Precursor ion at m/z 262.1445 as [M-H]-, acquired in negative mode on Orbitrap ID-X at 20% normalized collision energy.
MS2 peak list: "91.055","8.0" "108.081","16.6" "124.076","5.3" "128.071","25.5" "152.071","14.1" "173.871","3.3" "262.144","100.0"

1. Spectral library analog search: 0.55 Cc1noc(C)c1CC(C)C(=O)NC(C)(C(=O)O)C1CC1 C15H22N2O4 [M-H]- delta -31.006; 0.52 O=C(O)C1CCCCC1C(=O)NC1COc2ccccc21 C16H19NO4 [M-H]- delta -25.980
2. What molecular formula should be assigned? C15H21NO3
3. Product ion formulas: 152.071 C8H10NO2-, 128.071 C6H10NO2-, 124.076 C7H10NO-, 108.081 C7H10N-, 91.055 C7H7-
4. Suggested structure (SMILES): O=C(O)C1(NC(CO)Cc2ccccc2)CCCC1
